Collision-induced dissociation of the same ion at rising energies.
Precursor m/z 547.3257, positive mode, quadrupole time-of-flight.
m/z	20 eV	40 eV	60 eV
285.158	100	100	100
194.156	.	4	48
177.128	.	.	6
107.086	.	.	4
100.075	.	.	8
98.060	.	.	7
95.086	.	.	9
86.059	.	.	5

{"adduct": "[2M+Na]+", "fragments": "285.158 C15H22N2NaO2+", "formula": "C15H22N2O2", "smiles": "O=C(c1ccon1)N1CCCC2(CCCCCC2)C1"}
